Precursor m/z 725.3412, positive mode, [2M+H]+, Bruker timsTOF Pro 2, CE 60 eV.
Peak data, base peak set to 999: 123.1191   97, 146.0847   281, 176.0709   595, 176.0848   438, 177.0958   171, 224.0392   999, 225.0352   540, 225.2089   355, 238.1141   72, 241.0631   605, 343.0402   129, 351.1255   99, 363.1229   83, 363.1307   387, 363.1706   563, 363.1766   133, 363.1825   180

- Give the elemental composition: C19H26N2O3S
- Annotated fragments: 241.0631 C10H13N2O3S+; 224.0392 C10H10NO3S+
- Putative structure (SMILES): O=C1CCCN1c1ccc(S(=O)(=O)N2CCCC3CCCCC32)cc1
